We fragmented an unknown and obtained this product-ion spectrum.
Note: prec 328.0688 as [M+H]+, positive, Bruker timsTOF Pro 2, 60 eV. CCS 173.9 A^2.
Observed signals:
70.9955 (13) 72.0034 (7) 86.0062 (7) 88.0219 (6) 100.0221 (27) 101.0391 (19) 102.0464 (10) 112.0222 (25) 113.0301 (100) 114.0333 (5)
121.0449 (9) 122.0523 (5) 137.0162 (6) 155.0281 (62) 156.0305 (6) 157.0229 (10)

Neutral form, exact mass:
327.0608
Give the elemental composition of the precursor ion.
C14H16ClFN3OS+
Assign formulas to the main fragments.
155.0281 C6H7N2OS+, 122.0523 C8H7F+, 121.0449 C8H6F+, 101.0391 C8H5+, 100.0221 C4H6NS+, 86.0062 C3H4NS+
Can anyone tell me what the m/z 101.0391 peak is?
C8H5+
Neutral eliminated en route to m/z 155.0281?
C8H9ClFN
Identify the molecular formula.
C14H15ClFN3OS
Note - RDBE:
8
What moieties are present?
urea, benzene ring, thiazole, aryl fluoride, aryl chloride
Structural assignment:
Cc1ncc(CNC(=O)NC(C)c2ccc(F)cc2Cl)s1
